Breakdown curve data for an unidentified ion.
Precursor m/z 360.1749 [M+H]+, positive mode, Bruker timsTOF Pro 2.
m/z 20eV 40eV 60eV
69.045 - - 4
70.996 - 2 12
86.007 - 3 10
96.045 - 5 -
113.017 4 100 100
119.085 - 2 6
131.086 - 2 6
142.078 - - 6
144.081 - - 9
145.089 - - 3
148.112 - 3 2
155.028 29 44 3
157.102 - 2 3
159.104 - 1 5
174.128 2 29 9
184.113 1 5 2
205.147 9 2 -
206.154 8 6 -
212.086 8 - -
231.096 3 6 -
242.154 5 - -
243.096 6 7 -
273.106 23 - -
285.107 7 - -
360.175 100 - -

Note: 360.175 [C19H26N3O2S+] is the top peak at low CE, replaced by 113.017 [C4H5N2S+] once the energy is high.
formula: C19H25N3O2S
smiles: CC(=O)Nc1nc(CN2CC(c3cc(C)ccc3C)OCC2C)cs1
